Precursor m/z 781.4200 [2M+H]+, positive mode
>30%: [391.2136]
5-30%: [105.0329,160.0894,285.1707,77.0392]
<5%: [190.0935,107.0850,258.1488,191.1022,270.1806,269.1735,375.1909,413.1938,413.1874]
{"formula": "C23H26N4O2", "rdbe": "13", "smiles": "C1CC(C2OCCC2Nc2nc(C)ccc2C#N)CCN1C(=O)c1ccccc1", "instrument": "Bruker timsTOF Pro 2", "collision_energy": "60 eV", "ccs": "275.5"}
